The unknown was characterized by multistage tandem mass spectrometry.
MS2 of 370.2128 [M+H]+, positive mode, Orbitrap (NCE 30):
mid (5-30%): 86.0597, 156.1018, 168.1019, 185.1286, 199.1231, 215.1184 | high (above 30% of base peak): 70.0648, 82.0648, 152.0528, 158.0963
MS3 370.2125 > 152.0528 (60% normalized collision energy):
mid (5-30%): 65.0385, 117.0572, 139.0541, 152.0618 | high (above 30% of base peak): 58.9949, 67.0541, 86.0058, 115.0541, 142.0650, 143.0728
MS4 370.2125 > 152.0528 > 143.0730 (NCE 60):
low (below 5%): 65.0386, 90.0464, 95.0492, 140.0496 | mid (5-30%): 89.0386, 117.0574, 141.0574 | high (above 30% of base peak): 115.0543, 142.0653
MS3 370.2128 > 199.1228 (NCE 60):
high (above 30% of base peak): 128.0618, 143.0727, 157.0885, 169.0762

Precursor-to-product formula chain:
C21H28N3O3+ -(C8H13NO3)-> C13H15N2+
{"formula": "C21H27N3O3", "smiles": "CCc1cccc2c(CC(=O)N3CCC4(CC3)NC(=O)C(CC)O4)c[nH]c12"}
